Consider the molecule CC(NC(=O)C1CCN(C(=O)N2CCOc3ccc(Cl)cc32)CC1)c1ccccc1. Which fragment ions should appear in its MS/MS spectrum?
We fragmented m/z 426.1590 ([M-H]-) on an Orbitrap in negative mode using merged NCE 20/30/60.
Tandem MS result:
168.021 100
231.149 84
89.024 13
41.998 8
151.990 4
